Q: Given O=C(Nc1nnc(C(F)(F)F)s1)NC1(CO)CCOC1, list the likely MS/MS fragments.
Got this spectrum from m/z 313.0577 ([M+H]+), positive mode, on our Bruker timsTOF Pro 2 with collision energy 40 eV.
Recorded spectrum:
mz,intensity
195.9789,191
175.9734,38
169.9998,999
149.9931,118
118.0863,27
111.0165,33
91.0104,60
83.0493,22
